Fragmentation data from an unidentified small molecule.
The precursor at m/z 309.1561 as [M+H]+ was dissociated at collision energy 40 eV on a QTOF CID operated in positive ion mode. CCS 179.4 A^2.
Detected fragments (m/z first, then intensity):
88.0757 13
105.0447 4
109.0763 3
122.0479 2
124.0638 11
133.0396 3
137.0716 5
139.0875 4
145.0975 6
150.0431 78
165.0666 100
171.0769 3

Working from [M+H]+: M = 309.1561 - 1.0073 = 308.1488 Da.
Elemental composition C14H20N4O4 (+1.2 ppm, RDBE 7), picked from 26 formulas within 10 ppm.
Explained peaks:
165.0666 C8H9N2O2+, loss of C6H12N2O2
150.0431 C7H6N2O2+, loss of C7H15N2O2
145.0975 C6H13N2O2+, loss of C8H8N2O2
124.0638 C6H8N2O+, loss of C8H13N2O3
88.0757 C4H10NO+, loss of C10H11N3O3
Fragment-to-structure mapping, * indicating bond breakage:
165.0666 *C(=O)Nc1cc(C)cnc1OC
145.0975 *NCC(=O)N1CCOCC1
88.0757 *N1CCOCC1
The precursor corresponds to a C14H20N4O4 species with structure COc1ncc(C)cc1NC(=O)NCC(=O)N1CCOCC1.
Caveat: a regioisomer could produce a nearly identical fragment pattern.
